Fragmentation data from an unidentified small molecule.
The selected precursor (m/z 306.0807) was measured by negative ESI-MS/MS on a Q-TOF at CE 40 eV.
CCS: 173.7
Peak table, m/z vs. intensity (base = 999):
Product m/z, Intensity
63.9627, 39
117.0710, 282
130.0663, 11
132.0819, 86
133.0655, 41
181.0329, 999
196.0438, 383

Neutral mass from [M-H]-: 306.0807 + 1.0073 = 307.0880 Da.
Mass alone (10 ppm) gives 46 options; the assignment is C15H17NO4S, error +0.5 ppm, RDBE 8.
Interpretation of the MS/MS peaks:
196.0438 C9H10NO2S-, loss of C6H6O2
181.0329 C9H9O2S-, loss of C6H7NO2
117.0710 C9H9-, loss of C6H7NO4S
63.9627 O2S-, loss of C15H16NO2
Fragment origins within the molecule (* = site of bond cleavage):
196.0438 *NS(=O)(=O)c1ccc2c(c1)CCC2
181.0329 *S(=O)(=O)c1ccc2c(c1)CCC2
117.0710 *c1ccc2c(c1)CCC2
The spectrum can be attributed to (2S)-2-(2,3-dihydro-1H-indene-5-sulfonamido)hex-5-ynoic acid, C15H17NO4S, C#CCCC(NS(=O)(=O)c1ccc2c(c1)CCC2)C(=O)O.
